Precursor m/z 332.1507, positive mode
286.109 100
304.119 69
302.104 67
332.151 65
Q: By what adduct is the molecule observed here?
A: [M+H]+
Q: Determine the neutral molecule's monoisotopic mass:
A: 331.1433
Q: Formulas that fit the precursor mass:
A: C19H17N5O (+0.3 ppm), C15H22FNO6 (+0.9 ppm), C13H24F3NO3S (+1.6 ppm), C17H22N3O2P (-4.7 ppm); 22 CHNOPSFCl formulas within 5 ppm
Q: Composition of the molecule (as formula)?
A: C19H17N5O
Q: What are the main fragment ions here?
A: 304.119 C17H14N5O+, 302.104 C17H12N5O+, 286.109 C17H12N5+
Q: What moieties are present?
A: aniline nitrogen; benzene ring; pyrazole; pyrimidine
Q: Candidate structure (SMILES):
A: CCOc1ccccc1Nc1ncnc2c1cnn2-c1ccccc1
Q: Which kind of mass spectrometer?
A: Orbitrap ID-X
Q: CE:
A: NCE 45
